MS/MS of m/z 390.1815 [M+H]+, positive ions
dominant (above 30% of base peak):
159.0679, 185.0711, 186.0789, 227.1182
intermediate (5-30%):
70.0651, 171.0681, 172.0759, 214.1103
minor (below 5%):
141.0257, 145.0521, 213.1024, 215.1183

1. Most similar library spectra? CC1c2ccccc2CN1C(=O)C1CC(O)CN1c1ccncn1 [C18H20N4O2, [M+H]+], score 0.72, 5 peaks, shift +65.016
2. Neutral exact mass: 389.1739
3. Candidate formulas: C23H23N3O3 (+0.7 ppm), C14H33FN3O2PS2 (+1.6 ppm), C11H26F2N7O4P (-2.5 ppm), C18H23F4N3O2 (+4.1 ppm), C10H28ClN9O3S (+4.6 ppm); 44 CHNOPSFCl formulas within 5 ppm
4. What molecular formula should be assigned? C23H23N3O3
5. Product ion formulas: 227.1182 C14H15N2O+, 214.1103 C13H14N2O+, 213.1024 C13H13N2O+, 186.0789 C11H10N2O+, 185.0711 C11H9N2O+, 171.0681 C11H9NO+, 159.0679 C10H9NO+, 70.0651 C4H8N+
6. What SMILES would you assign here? CC(=O)c1ccc(NC(=O)COc2cccc3ccc(N4CCCC4)nc23)cc1
7. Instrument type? Orbitrap ID-X
8. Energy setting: NCE 60%
